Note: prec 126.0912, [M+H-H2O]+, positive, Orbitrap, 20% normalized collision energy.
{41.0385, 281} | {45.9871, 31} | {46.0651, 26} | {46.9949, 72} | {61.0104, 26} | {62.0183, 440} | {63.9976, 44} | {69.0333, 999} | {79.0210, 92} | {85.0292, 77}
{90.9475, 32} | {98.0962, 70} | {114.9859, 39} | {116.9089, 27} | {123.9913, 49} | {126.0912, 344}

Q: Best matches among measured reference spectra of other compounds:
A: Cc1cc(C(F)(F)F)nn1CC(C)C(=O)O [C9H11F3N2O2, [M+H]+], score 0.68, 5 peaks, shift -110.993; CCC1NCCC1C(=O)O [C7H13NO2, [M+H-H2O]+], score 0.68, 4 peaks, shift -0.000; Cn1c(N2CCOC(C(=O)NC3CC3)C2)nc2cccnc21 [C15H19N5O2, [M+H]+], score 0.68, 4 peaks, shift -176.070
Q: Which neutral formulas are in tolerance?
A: C7H13NO2 (-1.0 ppm)
Q: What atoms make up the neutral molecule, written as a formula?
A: C7H13NO2
Q: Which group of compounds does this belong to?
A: Carboxylic acid derivatives
Q: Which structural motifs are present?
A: amide; alcohol
Q: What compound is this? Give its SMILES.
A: C=C(C)C(=O)NCC(C)O
